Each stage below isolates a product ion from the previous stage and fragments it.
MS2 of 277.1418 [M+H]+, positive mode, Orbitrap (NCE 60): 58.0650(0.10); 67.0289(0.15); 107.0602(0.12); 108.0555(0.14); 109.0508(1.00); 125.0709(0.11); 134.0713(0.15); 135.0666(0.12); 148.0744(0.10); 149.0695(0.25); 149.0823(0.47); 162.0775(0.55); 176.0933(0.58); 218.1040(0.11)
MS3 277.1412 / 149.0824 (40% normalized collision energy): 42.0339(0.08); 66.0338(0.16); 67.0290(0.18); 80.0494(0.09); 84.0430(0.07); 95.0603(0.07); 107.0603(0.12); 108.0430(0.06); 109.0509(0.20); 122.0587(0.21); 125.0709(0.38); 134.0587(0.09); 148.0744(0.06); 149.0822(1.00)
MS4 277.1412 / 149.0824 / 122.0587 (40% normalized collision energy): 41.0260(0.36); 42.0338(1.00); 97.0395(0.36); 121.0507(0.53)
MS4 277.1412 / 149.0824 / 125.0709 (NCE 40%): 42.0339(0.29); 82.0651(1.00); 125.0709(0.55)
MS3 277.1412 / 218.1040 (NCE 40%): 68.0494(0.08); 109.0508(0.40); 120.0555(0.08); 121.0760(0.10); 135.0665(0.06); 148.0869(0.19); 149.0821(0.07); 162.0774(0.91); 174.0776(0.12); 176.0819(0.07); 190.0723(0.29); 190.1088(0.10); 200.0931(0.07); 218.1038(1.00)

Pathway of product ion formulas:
C12H17N6O2+, minus C2H5NO gives C10H12N5O+
Best-fit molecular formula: C12H16N6O2
Which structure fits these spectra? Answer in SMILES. O=C(NC)C1CN(c2cc(C)nc3ncnn23)CCO1
